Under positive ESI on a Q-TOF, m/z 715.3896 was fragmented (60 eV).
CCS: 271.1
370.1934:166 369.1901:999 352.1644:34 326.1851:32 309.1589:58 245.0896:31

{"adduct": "[2M+Na]+", "formula": "C18H26N4O3", "fragments": "369.1901 C18H26N4NaO3+; 352.1644 C18H23N3NaO3+; 245.0896 C11H14N2NaO3+", "rdbe": "8", "name": "3-(carbamoylamino)-N-(carbamoylmethyl)-N-cyclopentyl-3-(3-methylphenyl)propanamide", "smiles": "Cc1cccc(C(CC(=O)N(CC(N)=O)C2CCCC2)NC(N)=O)c1"}
